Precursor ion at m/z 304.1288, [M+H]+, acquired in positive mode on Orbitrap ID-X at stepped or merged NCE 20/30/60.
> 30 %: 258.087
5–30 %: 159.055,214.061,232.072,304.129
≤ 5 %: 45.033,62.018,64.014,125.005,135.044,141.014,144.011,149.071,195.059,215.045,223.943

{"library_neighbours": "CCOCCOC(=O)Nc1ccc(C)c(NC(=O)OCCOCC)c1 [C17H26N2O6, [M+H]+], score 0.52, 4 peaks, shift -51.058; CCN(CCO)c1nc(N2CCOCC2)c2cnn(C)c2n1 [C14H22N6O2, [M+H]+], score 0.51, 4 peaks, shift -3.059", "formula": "C15H17N3O4", "precursor_ion": "C15H18N3O4+", "fragments": "258.087 C13H12N3O3+; 232.072 C11H10N3O3+; 214.061 C11H8N3O2+", "smiles": "CCOCCn1cnc2c(oc3nc(OC)cc(C)c32)c1=O"}
